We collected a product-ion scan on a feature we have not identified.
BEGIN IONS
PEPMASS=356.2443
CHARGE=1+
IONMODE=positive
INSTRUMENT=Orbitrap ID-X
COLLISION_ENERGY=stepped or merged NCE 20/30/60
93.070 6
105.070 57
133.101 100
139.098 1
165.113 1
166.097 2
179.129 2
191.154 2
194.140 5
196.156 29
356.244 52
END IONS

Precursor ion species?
[M+H]+
Best-fit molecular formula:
C20H29N5O
Functional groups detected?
amide; aniline nitrogen; benzene ring; piperidine
What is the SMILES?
Cc1ccc(C(C)(C)C(=O)N2CCC(c3nc(N(C)C)n[nH]3)CC2)cc1
